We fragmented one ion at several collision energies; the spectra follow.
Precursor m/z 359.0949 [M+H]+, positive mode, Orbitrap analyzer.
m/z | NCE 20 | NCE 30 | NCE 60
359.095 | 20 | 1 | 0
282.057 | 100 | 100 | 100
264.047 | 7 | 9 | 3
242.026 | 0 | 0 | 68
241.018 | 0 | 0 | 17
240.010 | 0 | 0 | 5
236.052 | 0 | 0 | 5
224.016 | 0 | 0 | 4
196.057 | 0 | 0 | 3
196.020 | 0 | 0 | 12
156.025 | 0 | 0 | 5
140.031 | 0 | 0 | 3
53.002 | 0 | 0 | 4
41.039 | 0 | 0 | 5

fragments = 242.026 C13H5FNO3+, 196.020 C9H4F2NO2+
formula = C17H12F2N4O3
smiles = CC1COc2c(F)c(F)cc3c(=O)c(C(=O)Nc4ncccn4)cn1c23
